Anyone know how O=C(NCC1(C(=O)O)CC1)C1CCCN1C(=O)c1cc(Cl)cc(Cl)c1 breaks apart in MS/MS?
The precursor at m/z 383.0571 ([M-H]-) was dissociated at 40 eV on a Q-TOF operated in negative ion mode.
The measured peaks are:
[111.0197, 10]
[114.0562, 100]
[139.0511, 86]
[140.0354, 3]
[144.9620, 56]
[165.0670, 27]
[178.0065, 11]
[187.9685, 9]
[206.0373, 65]
[238.9793, 16]
[242.0146, 93]
[267.0113, 3]
[267.9930, 5]
[311.0350, 4]
[383.0567, 24]
Collision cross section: 187.8
